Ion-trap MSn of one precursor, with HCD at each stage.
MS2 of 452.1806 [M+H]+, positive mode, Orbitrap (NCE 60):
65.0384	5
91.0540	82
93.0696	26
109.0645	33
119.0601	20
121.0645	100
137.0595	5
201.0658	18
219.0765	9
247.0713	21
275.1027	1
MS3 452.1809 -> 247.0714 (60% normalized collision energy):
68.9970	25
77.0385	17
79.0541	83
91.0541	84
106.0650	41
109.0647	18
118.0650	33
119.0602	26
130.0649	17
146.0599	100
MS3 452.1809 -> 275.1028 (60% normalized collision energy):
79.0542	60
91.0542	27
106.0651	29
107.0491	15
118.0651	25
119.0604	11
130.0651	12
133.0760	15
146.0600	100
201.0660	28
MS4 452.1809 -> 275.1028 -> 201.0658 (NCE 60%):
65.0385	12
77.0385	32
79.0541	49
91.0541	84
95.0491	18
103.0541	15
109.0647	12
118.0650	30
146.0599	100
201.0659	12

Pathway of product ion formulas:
C24H26N3O6+ -(C12H15NO2)-> C12H11N2O4+
C24H26N3O6+ -(C10H11NO2)-> C14H15N2O4+ -(C3H6O2)-> C11H9N2O2+
Question: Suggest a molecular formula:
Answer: C24H25N3O6
Question: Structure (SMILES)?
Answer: CCOC(=O)c1nn(-c2ccc(C)cc2)c(=O)cc1OCC(=O)NCc1ccccc1OC
